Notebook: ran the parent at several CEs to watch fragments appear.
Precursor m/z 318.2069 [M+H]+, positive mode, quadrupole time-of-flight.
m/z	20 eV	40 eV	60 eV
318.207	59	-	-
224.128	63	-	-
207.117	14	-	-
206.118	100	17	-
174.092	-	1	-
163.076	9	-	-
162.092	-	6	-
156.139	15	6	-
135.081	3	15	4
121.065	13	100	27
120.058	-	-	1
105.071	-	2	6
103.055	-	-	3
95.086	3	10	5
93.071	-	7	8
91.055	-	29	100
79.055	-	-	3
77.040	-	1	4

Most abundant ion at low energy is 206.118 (C12H16NO2+); at high energy it is 91.055 (C7H7+).
Q: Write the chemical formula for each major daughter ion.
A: 224.128 C12H18NO3+; 206.118 C12H16NO2+; 156.139 C9H18NO+; 135.081 C9H11O+; 121.065 C8H9O+; 95.086 C7H11+; 91.055 C7H7+
Q: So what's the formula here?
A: C19H27NO3
Q: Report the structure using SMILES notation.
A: COc1ccccc1CCC(=O)N1CCOCC12CCCCC2
